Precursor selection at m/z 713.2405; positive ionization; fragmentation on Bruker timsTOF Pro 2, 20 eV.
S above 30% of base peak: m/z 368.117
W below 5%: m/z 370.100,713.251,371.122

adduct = [2M+Na]+
formula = C16H19N5O2S
